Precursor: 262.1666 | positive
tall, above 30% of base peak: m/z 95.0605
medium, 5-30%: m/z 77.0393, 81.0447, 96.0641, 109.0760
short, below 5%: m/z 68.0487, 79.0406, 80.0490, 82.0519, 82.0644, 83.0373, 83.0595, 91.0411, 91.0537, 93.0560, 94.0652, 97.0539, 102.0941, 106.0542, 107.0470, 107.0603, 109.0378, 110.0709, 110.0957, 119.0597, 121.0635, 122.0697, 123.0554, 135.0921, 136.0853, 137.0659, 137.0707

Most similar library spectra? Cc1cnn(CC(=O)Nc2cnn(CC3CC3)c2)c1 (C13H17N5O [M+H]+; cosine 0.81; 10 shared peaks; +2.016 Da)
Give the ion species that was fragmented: [M+H]+
Possible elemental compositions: C13H19N5O (+1.4 ppm), C11H24N3O2P (-4.9 ppm), C12H24ClN3O (-5.6 ppm), C8H19F4N5 (+6.4 ppm), C12H23NO5 (+6.5 ppm); 7 CHNOPSFCl formulas within 10 ppm
Formula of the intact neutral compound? C13H19N5O
Which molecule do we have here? (2R,3S)-2-(1-methyl-1H-pyrazol-4-yl)-N-[(1H-pyrazol-3-yl)methyl]oxan-3-amine
Suggested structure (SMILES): Cn1cc(C2OCCCC2NCc2cc[nH]n2)cn1
Instrument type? Bruker timsTOF Pro 2
Energy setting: 60 eV
CCS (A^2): 160.0
